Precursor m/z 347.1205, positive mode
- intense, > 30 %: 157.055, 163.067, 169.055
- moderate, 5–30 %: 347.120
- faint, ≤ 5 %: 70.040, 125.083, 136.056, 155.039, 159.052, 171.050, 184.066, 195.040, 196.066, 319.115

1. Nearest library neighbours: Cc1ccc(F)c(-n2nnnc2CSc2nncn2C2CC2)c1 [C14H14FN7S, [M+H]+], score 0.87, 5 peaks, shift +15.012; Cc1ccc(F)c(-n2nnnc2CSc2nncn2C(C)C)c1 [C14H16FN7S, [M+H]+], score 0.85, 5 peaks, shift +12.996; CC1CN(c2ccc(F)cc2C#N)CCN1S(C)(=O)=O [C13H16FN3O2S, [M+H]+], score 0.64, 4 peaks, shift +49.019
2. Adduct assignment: [M+H]+
3. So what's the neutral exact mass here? 346.1124
4. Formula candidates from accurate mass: C18H16F2N2O3 (+0.9 ppm), C14H15FN8S (+2.3 ppm), C17H21ClF2O3 (-4.3 ppm), C13H25ClFO5P (+5.8 ppm), C17H18N2O6 (-9.4 ppm); 88 CHNOPSFCl formulas within 10 ppm
5. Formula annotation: C14H15FN8S
6. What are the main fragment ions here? 169.055 C6H9N4S+, 157.055 C5H9N4S+, 125.083 C5H9N4+
7. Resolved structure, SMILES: C1(n2c(N)nnc2SCc2nnnn2-c2cc(C)ccc2F)CC1
8. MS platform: Bruker timsTOF Pro 2
9. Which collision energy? 20 eV
10. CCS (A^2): 181.5
